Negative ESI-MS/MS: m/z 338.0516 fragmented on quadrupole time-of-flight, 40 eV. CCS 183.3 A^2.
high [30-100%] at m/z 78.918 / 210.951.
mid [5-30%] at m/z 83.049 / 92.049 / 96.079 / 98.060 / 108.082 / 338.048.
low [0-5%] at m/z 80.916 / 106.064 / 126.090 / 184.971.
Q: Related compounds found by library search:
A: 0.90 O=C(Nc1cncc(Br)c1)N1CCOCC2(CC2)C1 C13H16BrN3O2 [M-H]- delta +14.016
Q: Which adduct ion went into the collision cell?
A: [M-H]-
Q: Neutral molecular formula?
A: C14H18BrN3O2
Q: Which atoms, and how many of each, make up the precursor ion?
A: C14H17BrN3O2-
Q: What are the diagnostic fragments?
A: 78.918 = bromide
Q: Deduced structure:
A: Cc1ncc(Br)cc1NC(=O)N1CCOCC2(CC2)C1
Q: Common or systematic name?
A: N-(5-bromo-2-methylpyridin-3-yl)-5-oxa-8-azaspiro[2.6]nonane-8-carboxamide
